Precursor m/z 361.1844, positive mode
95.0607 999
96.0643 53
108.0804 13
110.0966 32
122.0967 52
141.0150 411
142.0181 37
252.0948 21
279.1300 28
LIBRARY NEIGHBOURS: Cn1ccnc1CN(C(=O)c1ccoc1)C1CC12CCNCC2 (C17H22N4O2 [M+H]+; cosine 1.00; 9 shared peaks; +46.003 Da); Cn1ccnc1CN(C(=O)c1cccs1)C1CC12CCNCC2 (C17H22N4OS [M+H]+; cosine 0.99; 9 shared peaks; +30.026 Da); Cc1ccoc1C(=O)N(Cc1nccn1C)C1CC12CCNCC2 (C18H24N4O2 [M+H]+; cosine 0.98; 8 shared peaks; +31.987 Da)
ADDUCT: [M+H]+
NEUTRAL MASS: 360.1762
FORMULA: C19H22F2N4O
FRAGMENTS: 141.0150 C7H3F2O+; 122.0967 C8H12N+; 95.0607 C5H7N2+
GROUPS: amide, secondary amine, benzene ring, piperidine, imidazole, aryl fluoride
SMILES: Cn1ccnc1CN(C(=O)c1ccc(F)cc1F)C1CC12CCNCC2
NAME: N-{6-azaspiro[2.5]octan-1-yl}-2,4-difluoro-N-[(1-methyl-1H-imidazol-2-yl)methyl]benzamide
INSTRUMENT: Bruker timsTOF Pro 2
COLLISION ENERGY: 40 eV
CCS: 180.5
